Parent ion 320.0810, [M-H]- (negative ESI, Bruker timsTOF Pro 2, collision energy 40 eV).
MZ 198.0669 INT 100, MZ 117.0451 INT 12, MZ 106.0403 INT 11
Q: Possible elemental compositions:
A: C12H19NO7S (+0.2 ppm), C15H16ClN3O3 (+0.8 ppm), C11H17FN3O5P (-2.2 ppm), C11H9F2N9O (-4.8 ppm), C8H13ClFN9O2 (+5.6 ppm); 67 CHNOPSFCl formulas within 10 ppm
Q: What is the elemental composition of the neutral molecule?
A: C15H16ClN3O3
Q: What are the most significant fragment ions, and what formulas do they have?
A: 198.0669 C11H8N3O-, 106.0403 C5H4N3-
Q: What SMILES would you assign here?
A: CC(CNC(=O)c1cn(C)nc1-c1ccccc1Cl)C(=O)O
